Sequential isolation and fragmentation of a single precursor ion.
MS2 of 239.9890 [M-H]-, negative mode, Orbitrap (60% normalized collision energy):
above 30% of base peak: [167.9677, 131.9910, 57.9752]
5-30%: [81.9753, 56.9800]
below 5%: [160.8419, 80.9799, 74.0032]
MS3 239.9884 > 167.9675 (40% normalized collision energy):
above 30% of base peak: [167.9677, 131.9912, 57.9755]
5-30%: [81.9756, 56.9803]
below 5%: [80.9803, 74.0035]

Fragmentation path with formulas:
C10H7ClNO2S- -(C3H4O2)-> C7H3ClNS-
Formula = C10H8ClNO2S
Smiles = O=C(O)CCc1nc2cc(Cl)ccc2s1
